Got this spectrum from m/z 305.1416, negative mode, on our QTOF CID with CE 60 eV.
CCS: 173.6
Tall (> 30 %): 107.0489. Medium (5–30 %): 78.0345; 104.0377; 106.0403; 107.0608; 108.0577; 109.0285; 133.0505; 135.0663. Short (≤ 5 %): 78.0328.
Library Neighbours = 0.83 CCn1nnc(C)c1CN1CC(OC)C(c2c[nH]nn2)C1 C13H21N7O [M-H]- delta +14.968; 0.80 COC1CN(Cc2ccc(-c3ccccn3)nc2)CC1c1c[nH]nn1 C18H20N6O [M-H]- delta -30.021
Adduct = [M-H]-
Neutral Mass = 306.1492
Candidate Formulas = C15H19FN4O2 (-1.1 ppm), C16H23N2O2P (-2.7 ppm), C17H22O5 (+7.0 ppm); 28 CHNOPSFCl formulas within 10 ppm
Formula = C15H19FN4O2
Groups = methoxy; tertiary amine; benzene ring; pyrrolidine; aryl fluoride
Smiles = COc1ccc(F)cc1CN1CC(OC)C(c2c[nH]nn2)C1
